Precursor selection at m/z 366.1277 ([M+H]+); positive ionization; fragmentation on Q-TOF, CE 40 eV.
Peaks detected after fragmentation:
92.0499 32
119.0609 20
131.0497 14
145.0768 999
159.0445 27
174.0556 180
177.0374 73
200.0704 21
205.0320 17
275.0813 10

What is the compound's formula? C20H19N3O2S
Annotated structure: CSCc1c(C(=O)NC(C)c2nc3ccccc3[nH]2)oc2ccccc12
